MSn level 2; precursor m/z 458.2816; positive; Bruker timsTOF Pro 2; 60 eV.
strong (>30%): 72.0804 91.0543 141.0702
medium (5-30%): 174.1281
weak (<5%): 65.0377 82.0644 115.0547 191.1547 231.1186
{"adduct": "[M+H]+", "neutral_mass": "457.2729", "precursor_ion": "C29H36N3O2+", "fragments": "174.1281 C12H16N+; 141.0702 C11H9+; 91.0543 C7H7+; 72.0804 C4H10N+", "diagnostic_ions": "91.0543 = benzyl/tropylium, 72.0804 = valine immonium", "formula": "C29H35N3O2", "rdbe": "14", "groups": "amide, tertiary amine, benzene ring, piperidine", "smiles": "CC(C)C(NC(=O)Cc1cccc2ccccc12)C(=O)NC1CCN(Cc2ccccc2)CC1"}
